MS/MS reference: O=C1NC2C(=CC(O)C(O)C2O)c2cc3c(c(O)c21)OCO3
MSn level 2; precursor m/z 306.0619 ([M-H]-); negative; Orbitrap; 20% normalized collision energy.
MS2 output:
204.0293, 5 C10H6NO4-
242.0452, 6 C13H8NO4-
246.0399, 66 C12H8NO5-
258.0396, 11 C13H8NO5-
260.0557, 14 C13H10NO5-
270.0399, 70 C14H8NO5-
276.0497, 5 C13H10NO6-
288.0503, 60 C14H10NO6-
306.0607, 100 C14H12NO7-
